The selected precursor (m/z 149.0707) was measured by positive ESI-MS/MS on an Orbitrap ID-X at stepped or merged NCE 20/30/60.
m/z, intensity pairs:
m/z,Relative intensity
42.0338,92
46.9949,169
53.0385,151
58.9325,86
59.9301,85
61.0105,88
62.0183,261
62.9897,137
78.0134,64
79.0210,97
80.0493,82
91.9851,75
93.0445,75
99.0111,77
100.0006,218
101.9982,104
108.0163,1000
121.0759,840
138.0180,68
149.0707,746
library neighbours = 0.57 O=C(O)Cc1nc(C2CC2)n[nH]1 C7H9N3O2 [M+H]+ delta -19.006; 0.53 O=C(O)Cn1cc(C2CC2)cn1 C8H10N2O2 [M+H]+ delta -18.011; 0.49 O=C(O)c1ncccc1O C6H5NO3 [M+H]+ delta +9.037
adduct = [M+H-H2O]+
neutral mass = 166.0742
formula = C8H10N2O2
precursor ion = C8H9N2O+
smiles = Cc1nccc(CCC(=O)O)n1
